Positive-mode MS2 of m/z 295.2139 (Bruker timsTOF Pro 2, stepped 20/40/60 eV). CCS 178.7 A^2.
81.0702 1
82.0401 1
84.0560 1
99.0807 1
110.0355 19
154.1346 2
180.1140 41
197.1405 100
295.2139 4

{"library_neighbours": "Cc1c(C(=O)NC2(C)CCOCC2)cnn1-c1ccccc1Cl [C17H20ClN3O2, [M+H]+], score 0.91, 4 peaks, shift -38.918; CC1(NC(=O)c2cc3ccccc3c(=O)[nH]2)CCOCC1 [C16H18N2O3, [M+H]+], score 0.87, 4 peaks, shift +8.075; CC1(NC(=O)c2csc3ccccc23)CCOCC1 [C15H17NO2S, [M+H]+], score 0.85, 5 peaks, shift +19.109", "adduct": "[M+H]+", "neutral_mass": "294.2056", "candidate_formulas": "C12H27FN4O3 (-0.3 ppm), C14H31ClN2O2 (-2.7 ppm), C15H26N4O2 (+3.6 ppm); 10 CHNOPSFCl formulas within 10 ppm", "formula": "C15H26N4O2", "fragments": "197.1405 C9H17N4O+; 180.1140 C9H14N3O+; 110.0355 C4H4N3O+", "smiles": "CC(C)CCn1ccc(NC(=O)NC2(C)CCOCC2)n1"}
